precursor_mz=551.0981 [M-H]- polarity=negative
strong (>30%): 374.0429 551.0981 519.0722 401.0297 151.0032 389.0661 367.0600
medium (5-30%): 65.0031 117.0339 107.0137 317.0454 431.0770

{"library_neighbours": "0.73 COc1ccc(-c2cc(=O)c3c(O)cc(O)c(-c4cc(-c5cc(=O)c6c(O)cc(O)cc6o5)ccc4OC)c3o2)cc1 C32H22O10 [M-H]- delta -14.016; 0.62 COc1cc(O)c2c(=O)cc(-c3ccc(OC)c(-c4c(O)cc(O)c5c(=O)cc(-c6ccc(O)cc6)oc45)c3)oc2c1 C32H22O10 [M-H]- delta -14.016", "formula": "C31H20O10", "diagnostic_ions": "151.0032 = flavonoid A-ring RDA ion (1,3A-)", "class": "Flavonoids", "np_class": "Shikimates and Phenylpropanoids > Flavonoids > Flavones", "smiles": "COc1ccc(-c2cc(=O)c3c(O)cc(O)cc3o2)cc1-c1c(O)cc(O)c2c(=O)cc(-c3ccc(O)cc3)oc12", "name": "Bilobetin", "main_family": "Ginkgoaceae", "instrument": "Orbitrap ID-X, MSn scans merged into one pseudo-MS2", "collision_energy": "NCE 20/40/45/60 merged"}
